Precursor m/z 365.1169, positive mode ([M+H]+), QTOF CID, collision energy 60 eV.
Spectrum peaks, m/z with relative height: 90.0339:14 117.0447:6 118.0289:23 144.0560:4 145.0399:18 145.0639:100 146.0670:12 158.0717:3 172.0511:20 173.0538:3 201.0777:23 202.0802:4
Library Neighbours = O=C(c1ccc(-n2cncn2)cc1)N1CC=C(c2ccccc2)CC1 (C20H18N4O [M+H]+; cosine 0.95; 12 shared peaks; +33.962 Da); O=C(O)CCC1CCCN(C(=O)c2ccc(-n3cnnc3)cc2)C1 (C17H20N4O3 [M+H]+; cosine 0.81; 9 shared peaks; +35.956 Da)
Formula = C20H17ClN4O
Fragments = 201.0777 C10H9N4O+; 145.0639 C10H9O+; 118.0289 C7H4NO+
Name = 4-(3-chlorophenyl)-1-[4-(1H-1,2,4-triazol-1-yl)benzoyl]-1,2,3,6-tetrahydropyridine
Smiles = O=C(c1ccc(-n2cncn2)cc1)N1CC=C(c2cccc(Cl)c2)CC1
